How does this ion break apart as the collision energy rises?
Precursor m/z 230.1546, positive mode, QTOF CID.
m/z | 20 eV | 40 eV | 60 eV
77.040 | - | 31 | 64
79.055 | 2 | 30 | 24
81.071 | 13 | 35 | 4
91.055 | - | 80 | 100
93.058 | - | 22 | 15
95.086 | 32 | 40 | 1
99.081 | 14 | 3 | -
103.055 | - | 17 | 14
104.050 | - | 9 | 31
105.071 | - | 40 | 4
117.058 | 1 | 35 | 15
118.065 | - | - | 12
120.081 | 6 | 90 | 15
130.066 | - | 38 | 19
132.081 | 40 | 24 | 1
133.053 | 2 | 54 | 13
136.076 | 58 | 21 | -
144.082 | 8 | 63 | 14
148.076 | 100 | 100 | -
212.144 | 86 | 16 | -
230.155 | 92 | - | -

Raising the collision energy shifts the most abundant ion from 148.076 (C9H10NO+) to 91.055 (C7H7+).
ADDUCT: [M+H-NH3]+
FRAGMENTS: 212.144 C15H18N+; 148.076 C9H10NO+; 144.082 C10H10N+; 136.076 C8H10NO+; 133.053 C8H7NO+; 132.081 C9H10N+; 130.066 C9H8N+; 120.081 C8H10N+
FORMULA: C15H22N2O
SMILES: Cc1cccc(NCC2CCCCC2)c1C(N)=O
NAME: 2-[(cyclohexylmethyl)amino]-6-methylbenzamide
